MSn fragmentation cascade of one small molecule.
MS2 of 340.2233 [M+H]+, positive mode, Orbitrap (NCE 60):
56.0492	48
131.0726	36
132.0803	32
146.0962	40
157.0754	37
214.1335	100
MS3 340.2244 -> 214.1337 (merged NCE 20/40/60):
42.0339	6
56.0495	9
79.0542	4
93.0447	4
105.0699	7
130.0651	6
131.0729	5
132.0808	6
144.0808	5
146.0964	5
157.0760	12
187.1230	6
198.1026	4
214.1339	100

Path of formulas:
C18H26N7+ -(C5H10N4)-> C13H16N3+
Q: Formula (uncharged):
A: C18H25N7
Q: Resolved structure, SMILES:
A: n1nnn(C(C)(C)C)c1CNc1cnn(-c2cc(C)ccc2C)c1C
